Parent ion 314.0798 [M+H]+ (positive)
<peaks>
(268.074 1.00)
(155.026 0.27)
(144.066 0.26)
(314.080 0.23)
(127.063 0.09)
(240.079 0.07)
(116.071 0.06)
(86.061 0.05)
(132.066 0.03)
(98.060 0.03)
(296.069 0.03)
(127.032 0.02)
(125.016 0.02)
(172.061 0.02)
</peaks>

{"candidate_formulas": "C15H20ClNS2 (-0.1 ppm), C7H15F4N3O4S (+1.9 ppm), C14H16ClNO5 (+2.6 ppm), C20H11NO3 (-4.4 ppm), C11H7F4N7 (+8.4 ppm); 58 CHNOPSFCl formulas within 10 ppm", "formula": "C14H16ClNO5", "fragments": "268.074 C13H15ClNO3+, 240.079 C12H15ClNO2+, 155.026 C8H8ClO+, 144.066 C6H10NO3+, 132.066 C5H10NO3+, 127.063 C6H9NO2+, 116.071 C5H10NO2+, 86.061 C4H8NO+", "smiles": "Cc1cc(OCC(=O)N2CCOCC2C(=O)O)ccc1Cl", "instrument": "Bruker timsTOF Pro 2", "collision_energy": "20 eV", "ccs": "173.5"}
